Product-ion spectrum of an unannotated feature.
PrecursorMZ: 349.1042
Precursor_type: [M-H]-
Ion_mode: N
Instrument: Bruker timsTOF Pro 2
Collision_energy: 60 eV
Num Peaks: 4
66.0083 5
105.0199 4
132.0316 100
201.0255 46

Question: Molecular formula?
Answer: C15H13F3N6O
Question: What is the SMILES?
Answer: CNC(=O)c1cccc(CNc2nc(C(F)(F)F)nc3[nH]cnc23)c1
Question: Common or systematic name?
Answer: N-methyl-3-({[2-(trifluoromethyl)-9H-purin-6-yl]amino}methyl)benzamide
